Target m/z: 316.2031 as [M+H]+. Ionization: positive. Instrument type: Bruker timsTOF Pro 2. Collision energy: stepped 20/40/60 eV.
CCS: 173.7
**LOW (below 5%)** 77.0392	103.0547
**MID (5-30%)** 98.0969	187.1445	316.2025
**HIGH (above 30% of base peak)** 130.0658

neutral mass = 315.1947
formula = C18H25N3O2
fragments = 187.1445 C9H19N2O2+; 130.0658 C9H8N+; 98.0969 C6H12N+
diagnostic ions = 77.0392 = phenyl
smiles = CCNC(=O)OCC1CCCCN1Cc1cccc2[nH]ccc12
